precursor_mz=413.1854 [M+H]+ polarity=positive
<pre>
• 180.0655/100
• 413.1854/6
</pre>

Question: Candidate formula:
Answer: C18H28N4O5S
Question: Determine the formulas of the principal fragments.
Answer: 180.0655 C9H10NO3+
Question: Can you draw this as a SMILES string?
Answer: C1CCN(S(=O)(=O)N2CCCN(C(=O)COc3cn(C)c(C)cc3=O)CC2)C1
Question: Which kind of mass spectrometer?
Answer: Orbitrap ID-X
Question: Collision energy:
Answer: NCE 20%
